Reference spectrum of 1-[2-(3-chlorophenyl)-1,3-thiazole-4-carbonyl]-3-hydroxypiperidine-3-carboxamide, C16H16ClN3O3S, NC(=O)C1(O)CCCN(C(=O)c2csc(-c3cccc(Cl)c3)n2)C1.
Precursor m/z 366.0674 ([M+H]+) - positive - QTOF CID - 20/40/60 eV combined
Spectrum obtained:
high [over 30%]	221.9778 321.0462 366.0679
mid [5 to 30%]	127.0869 150.0108 193.9831 239.9885
low [up to 5%]	110.0601 159.0143 331.0315
Ion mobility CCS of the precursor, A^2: 178.1
